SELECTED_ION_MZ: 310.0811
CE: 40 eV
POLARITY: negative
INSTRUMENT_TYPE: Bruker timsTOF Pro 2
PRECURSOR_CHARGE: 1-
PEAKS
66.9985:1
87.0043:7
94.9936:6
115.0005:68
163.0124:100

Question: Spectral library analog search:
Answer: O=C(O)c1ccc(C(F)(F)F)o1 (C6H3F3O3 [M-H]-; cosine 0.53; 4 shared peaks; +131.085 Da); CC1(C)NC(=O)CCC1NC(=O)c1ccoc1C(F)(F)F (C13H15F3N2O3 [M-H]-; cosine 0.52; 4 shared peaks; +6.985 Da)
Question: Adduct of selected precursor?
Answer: [M-H]-
Question: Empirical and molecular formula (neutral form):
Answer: C14H12F3N3O2
Question: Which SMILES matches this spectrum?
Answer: O=C(CCn1nc(C(F)(F)F)ccc1=O)Nc1ccccc1
